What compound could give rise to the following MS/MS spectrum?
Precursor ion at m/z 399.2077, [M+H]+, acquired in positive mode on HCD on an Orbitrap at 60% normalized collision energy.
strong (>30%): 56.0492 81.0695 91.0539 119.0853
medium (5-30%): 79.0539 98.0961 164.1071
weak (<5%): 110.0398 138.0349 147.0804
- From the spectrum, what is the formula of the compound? C23H27FN2O3
- Annotation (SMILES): CCC(C(=O)NC1CCCC(OC(=O)Nc2ccc(F)cc2)C1)c1ccccc1
